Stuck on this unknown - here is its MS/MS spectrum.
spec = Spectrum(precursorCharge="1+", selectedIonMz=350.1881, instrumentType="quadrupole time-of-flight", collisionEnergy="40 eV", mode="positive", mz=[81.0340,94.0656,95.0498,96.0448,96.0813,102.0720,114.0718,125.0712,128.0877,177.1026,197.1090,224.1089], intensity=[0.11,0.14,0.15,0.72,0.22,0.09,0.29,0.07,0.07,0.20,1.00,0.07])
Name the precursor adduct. [M+H]+
Chemical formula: C18H24FN3O3
Write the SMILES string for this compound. Cc1cc(CN2CC(F)CC2CN(C)C(=O)CCc2ccoc2)on1
